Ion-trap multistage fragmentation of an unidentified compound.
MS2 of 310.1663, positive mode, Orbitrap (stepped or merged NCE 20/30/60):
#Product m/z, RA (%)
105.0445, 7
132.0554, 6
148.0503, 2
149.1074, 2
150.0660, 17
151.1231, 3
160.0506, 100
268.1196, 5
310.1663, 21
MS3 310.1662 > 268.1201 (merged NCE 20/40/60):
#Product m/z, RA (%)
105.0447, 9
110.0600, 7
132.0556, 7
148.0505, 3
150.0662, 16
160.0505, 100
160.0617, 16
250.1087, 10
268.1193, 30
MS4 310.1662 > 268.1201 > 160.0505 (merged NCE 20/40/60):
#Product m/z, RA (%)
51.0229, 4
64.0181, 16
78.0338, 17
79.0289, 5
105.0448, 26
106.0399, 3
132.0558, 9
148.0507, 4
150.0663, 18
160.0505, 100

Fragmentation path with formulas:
C17H20N5O+ -(C3H6)-> C14H14N5O+ -(C6H8N2)-> C8H6N3O+
Question: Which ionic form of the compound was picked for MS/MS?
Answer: [M+H]+
Question: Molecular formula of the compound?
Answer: C17H19N5O
Question: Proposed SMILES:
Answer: Cc1[nH]nc2ncc(C(=O)N(Cc3ccccn3)C(C)C)cc12
